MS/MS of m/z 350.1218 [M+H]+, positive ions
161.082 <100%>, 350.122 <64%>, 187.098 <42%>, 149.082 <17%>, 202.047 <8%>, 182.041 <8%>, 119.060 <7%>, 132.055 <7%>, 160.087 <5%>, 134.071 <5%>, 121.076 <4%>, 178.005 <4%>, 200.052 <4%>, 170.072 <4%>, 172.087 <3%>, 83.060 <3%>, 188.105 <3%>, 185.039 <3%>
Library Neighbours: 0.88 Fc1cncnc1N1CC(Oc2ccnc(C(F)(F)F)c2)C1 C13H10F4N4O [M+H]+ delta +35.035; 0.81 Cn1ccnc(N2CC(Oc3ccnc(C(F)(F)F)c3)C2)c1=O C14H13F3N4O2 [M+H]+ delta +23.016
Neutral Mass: 349.1150
Formula: C16H14F3N5O
Smiles: Cc1cc(N2CC(Oc3ccnc(C(F)(F)F)c3)C2)n2nccc2n1
Instrument: Orbitrap ID-X
Collision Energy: 45% (normalized)
